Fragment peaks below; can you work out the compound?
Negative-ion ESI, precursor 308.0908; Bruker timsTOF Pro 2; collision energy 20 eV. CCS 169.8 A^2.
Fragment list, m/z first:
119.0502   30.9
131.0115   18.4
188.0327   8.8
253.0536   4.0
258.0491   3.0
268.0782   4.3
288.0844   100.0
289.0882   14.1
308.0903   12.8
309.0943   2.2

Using [M-H]-, the arithmetic 308.0908 + 1.0073 gives 309.0981 Da for M.
50 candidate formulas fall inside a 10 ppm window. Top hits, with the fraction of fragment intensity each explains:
C11H20FN3O2S2 -0.1 ppm, 87%
C16H14F3NO2 +1.3 ppm, 87%
C13H15F4NO3 -2.4 ppm, 85%
C10H16FN3O7 +2.7 ppm, 87%
NOTE: C16H14F3NO2 and C10H16FN3O7 tie on coverage -> reporting C16H14F3NO2 (+1.3 ppm, RDBE 9)
Formulas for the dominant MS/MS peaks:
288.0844 C16H12F2NO2-, loss of hydrogen fluoride (FH)
268.0782 C16H11FNO2-, loss of F2H2
253.0536 C15H8FNO2-, loss of CH5F2
188.0327 C8H5F3NO-, loss of C8H8O
131.0115 C6H2F3-, loss of C10H11NO2
119.0502 C8H7O-, loss of C8H6F3NO
Formula C16H14F3NO2 - structure CC(c1cccc(O)c1)N(C)C(=O)c1ccc(F)c(F)c1F.
